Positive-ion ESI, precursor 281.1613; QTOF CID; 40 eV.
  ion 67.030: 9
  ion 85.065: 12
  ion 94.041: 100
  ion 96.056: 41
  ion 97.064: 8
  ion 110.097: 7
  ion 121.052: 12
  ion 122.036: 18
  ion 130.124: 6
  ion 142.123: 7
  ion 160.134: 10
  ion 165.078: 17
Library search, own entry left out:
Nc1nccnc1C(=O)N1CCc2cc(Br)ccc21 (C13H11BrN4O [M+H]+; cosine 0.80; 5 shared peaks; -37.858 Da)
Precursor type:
[M+H]+
Give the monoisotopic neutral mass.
280.1535
Which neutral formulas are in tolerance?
C13H20N4O3 (+1.7 ppm), C11H25N2O4P (-4.2 ppm), C8H21ClN8O (+4.8 ppm), C11H17FN8 (-7.1 ppm); 11 CHNOPSFCl formulas within 10 ppm
Anyone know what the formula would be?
C13H20N4O3
Proposed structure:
c1(N)nccnc1C(=O)N(CCOC)C1CCOC1C
Which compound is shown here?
3-amino-N-(2-methoxyethyl)-N-(2-methyloxolan-3-yl)pyrazine-2-carboxamide
